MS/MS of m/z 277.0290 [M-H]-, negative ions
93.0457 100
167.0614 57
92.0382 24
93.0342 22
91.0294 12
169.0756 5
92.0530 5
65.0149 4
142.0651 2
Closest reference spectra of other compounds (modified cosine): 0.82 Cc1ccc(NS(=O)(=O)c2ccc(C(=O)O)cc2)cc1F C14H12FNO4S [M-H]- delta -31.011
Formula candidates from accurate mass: C12H10N2O4S (+0.5 ppm), C6H16Cl2N4O2S (-3.0 ppm), C6H13Cl2FN4O3 (+5.0 ppm); 57 CHNOPSFCl formulas within 10 ppm
Formula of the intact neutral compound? C12H10N2O4S
Formula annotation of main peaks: 93.0457 C5H5N2-, 93.0342 C6H5O-, 92.0382 C5H4N2-, 91.0294 C5H3N2-
Structure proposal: O=C(O)c1ccc(S(=O)(=O)Nc2ccncc2)cc1
Instrument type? Bruker timsTOF Pro 2
CE: 60 eV
Collision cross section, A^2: 158.8
